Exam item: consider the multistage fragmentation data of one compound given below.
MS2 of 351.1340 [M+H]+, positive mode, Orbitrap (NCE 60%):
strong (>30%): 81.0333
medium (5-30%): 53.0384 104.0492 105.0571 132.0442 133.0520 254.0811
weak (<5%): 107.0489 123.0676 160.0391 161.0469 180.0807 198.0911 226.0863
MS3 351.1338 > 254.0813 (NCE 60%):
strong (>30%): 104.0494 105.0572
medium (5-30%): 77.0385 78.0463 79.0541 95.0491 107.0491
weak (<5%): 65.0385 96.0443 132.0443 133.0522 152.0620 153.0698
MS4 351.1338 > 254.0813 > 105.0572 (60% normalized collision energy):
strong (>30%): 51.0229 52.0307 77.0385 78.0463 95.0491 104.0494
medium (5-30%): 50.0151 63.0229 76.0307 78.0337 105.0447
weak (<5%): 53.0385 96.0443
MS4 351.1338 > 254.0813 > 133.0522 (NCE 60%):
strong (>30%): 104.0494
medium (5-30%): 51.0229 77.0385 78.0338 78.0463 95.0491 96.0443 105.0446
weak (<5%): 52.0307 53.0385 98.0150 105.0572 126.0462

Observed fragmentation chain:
C20H19N2O4+ -(C5H7NO)-> C15H12NO3+ -(C8H5O3)-> C7H7N+
C20H19N2O4+ -(C5H7NO)-> C15H12NO3+ -(C7H5O2)-> C8H7NO+
1. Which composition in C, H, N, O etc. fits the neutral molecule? C20H18N2O4
2. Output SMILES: O=C(COc1ccccc1)Nc1cccc(C(=O)NCc2ccco2)c1
